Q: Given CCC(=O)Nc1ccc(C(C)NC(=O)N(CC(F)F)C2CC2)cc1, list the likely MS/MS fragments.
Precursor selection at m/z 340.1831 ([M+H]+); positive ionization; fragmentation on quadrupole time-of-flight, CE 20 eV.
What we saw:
large, 30-100%: m/z 176.107
medium, 5-30%: m/z 120.081 / 148.057 / 191.099 / 122.078 / 150.092
